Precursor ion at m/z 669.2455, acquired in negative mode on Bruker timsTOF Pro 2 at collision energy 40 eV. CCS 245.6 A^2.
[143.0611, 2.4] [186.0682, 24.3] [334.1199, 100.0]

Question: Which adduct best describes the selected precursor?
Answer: [2M-H]-
Question: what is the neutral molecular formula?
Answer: C19H17N3O3
Question: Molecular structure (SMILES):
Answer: O=C(O)CC(NC(=O)c1ccn(-c2ccccc2)n1)c1ccccc1
